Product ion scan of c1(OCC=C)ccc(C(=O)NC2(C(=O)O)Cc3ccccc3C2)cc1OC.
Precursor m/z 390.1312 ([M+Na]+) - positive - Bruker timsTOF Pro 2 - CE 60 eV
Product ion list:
[73.0273, 3%] C3H5O2+; [105.0553, 12%]; [132.0811, 100%] C9H10N+; [188.0338, 13%] C10H6NO3+; [243.0371, 13%]
